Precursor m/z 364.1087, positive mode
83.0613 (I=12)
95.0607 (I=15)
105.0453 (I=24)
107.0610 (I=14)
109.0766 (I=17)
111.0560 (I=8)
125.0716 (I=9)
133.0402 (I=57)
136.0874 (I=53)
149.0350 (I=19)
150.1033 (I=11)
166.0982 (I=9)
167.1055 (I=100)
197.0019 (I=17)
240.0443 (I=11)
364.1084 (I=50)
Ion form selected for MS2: [M+H]+
What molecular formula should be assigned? C15H17N5O4S
The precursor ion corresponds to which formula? C15H18N5O4S+
What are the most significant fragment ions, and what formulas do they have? 197.0019 C7H5N2O3S+, 136.0874 C7H10N3+, 133.0402 C7H5N2O+, 109.0766 C6H9N2+, 105.0453 C6H5N2+
Deduced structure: Cn1cc(C2CN(S(=O)(=O)c3ccc4[nH]c(=O)[nH]c4c3)CCO2)cn1
Identify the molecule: 5-{[2-(1-methyl-1H-pyrazol-4-yl)morpholin-4-yl]sulfonyl}-2,3-dihydro-1H-1,3-benzodiazol-2-one
Instrument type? Bruker timsTOF Pro 2
Collision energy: 20/40/60 eV combined
Collision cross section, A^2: 189.8
